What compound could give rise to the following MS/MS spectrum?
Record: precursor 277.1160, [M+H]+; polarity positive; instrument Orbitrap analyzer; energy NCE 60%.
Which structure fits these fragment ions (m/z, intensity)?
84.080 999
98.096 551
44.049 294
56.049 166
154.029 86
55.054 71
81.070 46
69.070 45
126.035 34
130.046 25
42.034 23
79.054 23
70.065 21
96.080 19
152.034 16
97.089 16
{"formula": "C12H15F3N2O2", "smiles": "O=C(O)c1cn(CC2CCCCN2)cc1C(F)(F)F"}
